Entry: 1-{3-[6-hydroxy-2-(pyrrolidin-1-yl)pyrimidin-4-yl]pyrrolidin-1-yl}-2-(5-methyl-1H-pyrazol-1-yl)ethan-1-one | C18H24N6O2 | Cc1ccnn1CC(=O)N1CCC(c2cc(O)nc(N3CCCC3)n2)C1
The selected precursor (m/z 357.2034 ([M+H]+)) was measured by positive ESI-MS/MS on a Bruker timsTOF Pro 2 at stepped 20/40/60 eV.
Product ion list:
(95.061 0.175); (97.077 0.031); (110.061 0.023); (122.061 0.045); (123.056 0.031); (204.114 0.066); (206.130 0.145); (218.130 0.116); (235.156 0.152); (357.204 1.000)
Collision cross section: 176.9
